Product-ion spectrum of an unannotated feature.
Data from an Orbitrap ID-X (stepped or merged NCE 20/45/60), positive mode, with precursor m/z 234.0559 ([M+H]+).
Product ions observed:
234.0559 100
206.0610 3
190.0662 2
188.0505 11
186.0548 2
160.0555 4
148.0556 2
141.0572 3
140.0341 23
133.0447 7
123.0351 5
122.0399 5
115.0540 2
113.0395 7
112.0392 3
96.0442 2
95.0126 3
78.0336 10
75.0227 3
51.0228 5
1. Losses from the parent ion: CH2O2 (formic acid (or H2O + CO)) to 188.0505
2. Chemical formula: C12H8FNO3
3. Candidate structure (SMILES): O=C(O)c1ccc(=O)n(-c2cccc(F)c2)c1
4. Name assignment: 1-(3-fluorophenyl)-6-oxo-1,6-dihydropyridine-3-carboxylic acid
